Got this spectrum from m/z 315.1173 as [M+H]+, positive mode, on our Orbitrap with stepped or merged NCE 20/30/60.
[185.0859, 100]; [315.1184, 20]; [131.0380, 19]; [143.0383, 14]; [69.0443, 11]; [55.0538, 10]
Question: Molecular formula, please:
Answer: C10H18N8S2
Question: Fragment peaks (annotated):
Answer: 185.0859 C7H13N4S+; 143.0383 C4H7N4S+; 55.0538 C4H7+
Question: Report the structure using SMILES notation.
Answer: Cc1nnc(SCCCCSc2nnc(C)n2N)n1N
